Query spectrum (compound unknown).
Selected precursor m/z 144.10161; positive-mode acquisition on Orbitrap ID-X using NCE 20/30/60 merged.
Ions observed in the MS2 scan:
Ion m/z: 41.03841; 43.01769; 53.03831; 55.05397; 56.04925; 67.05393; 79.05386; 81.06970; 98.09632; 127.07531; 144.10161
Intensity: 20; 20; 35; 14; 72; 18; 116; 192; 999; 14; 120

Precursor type [M+H]+; M(neutral) = 144.10161 - 1.0073 = 143.0943 Da.
Unique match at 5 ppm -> C7H13NO2 (-2.1 ppm, RDBE = 2)
Reading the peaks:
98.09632 C6H12N+, loss of formic acid (or H2O + CO) (CH2O2)
81.06970 C6H9+, loss of CH5NO2
79.05386 C6H7+, loss of CH7NO2
56.04925 C3H6N+, loss of C4H8O2
53.03831 C4H5+, loss of C3H9NO2
Into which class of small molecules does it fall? Organic acids and derivatives / Carboxylic acids and derivatives
The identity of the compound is NC1(C(=O)O)CCCCC1, formula C7H13NO2.
